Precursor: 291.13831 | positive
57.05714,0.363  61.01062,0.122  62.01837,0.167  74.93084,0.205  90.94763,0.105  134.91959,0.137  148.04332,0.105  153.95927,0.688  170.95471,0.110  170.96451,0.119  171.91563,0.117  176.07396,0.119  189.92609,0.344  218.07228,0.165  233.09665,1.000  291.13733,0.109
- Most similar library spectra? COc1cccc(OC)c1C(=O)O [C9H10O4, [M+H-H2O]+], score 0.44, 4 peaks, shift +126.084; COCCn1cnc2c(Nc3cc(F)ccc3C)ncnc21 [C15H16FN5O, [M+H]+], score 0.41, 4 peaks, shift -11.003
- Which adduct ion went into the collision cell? [M]+
- Formula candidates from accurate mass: C17H22ClNO (-0.5 ppm), C7H20ClF2N7O (+0.9 ppm), C15H18FN3O2 (+1.9 ppm); 11 CHNOPSFCl formulas within 5 ppm
- Suggest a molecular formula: C15H18FN3O2
- Precursor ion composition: C15H18FN3O2+
- Top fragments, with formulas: 218.07228 C11H9FN3O+; 176.07396 C10H9FN2+; 148.04332 C8H5FN2+; 57.05714 C3H7N+
- Assigned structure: CC1CC(=O)NN=C1c1ccc(N2CCOCC2)c(F)c1
- MS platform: Orbitrap ID-X
- Collision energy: NCE 45%
